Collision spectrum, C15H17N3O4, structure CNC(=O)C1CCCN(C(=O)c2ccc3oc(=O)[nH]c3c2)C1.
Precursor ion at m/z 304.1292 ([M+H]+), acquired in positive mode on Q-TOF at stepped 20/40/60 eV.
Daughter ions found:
        Mass       Height
    304.1289           25
    273.0871           21
    162.0198          100
    143.1184           38
    134.0245           15
    125.1081            5
    112.0762            7
    106.0294           18
     84.0811            8
     78.0345            7
CCS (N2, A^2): 171.8
